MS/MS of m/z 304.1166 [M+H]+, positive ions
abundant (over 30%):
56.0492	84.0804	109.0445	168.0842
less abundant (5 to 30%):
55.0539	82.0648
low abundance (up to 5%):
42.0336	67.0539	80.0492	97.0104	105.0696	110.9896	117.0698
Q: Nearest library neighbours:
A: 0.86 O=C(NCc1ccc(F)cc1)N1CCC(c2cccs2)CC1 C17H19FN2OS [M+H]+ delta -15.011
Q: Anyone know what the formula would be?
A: C17H18FNOS
Q: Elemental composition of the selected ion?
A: C17H19FNOS+
Q: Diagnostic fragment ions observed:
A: 109.0445 = fluorobenzyl; 84.0804 = tetrahydropyridinium (piperidine type)
Q: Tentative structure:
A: O=C(Cc1ccc(F)cc1)N1CCC(c2ccsc2)CC1
Q: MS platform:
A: Orbitrap ID-X
Q: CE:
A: NCE 60
